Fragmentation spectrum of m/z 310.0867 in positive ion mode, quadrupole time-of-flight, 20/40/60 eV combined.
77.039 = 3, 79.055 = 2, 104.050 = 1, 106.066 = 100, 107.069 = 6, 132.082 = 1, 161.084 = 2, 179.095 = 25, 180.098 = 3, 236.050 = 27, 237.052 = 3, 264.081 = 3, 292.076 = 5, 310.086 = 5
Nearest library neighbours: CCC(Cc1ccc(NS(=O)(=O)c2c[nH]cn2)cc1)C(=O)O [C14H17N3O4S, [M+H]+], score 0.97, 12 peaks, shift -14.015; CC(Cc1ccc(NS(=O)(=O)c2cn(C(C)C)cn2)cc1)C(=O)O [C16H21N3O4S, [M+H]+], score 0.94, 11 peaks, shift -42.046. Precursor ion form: [M+H]+. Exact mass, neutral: 309.0783. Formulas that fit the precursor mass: C18H12FNO3 (-2.3 ppm), C12H20ClNO4S (-2.4 ppm), C13H15N3O4S (+3.5 ppm), C7H15ClF3N5O3 (-6.9 ppm); 58 CHNOPSFCl formulas within 10 ppm. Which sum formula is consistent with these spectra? C13H15N3O4S. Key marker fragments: 77.039 = phenyl. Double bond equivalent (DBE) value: 8. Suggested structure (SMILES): CC(Cc1ccc(NS(=O)(=O)c2c[nH]cn2)cc1)C(=O)O.
